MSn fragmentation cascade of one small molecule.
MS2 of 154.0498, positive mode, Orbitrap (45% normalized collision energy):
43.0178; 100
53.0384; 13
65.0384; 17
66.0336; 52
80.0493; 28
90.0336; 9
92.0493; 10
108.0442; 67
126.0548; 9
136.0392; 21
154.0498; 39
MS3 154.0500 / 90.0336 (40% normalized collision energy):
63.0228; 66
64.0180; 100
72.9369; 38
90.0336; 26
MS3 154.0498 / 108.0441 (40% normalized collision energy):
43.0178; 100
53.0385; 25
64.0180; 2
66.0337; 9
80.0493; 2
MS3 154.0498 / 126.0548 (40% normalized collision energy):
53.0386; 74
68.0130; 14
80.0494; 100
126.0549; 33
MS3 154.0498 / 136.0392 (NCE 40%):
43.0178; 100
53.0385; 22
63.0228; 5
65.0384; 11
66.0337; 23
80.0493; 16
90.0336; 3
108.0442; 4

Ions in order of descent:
C7H8NO3+, minus CH4O3 gives C6H4N+
C7H8NO3+, minus CH2O2 gives C6H6NO+
C7H8NO3+, minus CO gives C6H8NO2+
C7H8NO3+, minus H2O gives C7H6NO2+
Question: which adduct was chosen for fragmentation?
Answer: [M+H]+
Question: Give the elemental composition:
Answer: C7H7NO3
Question: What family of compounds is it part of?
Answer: Organoheterocyclic compounds / Pyridines and derivatives
Question: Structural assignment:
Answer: Cc1cc(C(=O)O)cc(=O)[nH]1
Question: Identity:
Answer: 2-Hydroxy-6-methylisonicotinic acid
